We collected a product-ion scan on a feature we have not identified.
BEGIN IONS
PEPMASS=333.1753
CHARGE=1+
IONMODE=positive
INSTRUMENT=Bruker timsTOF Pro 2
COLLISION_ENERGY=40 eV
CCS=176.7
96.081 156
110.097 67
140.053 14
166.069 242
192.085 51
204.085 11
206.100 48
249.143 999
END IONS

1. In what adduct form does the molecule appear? [M+H]+
2. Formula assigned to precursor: C17H25N4OS+
3. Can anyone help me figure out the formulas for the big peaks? 249.143 C14H21N2S+; 166.069 C9H12NS+; 96.081 C6H10N+
4. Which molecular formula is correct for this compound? C17H24N4OS
5. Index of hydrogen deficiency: 8
6. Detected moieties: tertiary amine; piperidine; thiazole
7. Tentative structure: n1c(C2CCCN(C(C)c3nnc(C)o3)C2)sc2c1CCCC2
